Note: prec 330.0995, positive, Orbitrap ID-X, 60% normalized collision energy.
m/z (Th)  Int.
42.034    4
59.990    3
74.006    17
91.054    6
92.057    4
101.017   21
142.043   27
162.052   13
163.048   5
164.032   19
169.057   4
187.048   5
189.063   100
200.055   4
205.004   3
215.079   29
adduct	[M+H]+
neutral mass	329.0922
candidate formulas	C13H14F3N5S (+0.1 ppm), C11H16F4N3O2P (+1.8 ppm), C12H21F2NO3S2 (-2.6 ppm), C14H19NO6S (-3.3 ppm); 32 CHNOPSFCl formulas within 5 ppm
formula	C13H14F3N5S
precursor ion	C13H15F3N5S+
fragments	215.079 C10H10F3N2+, 189.063 C8H8F3N2+, 142.043 C5H8N3S+
groups	pyridine; piperazine; trifluoromethyl
smiles	Cc1nsc(N2CCN(c3ccc(C(F)(F)F)cn3)CC2)n1
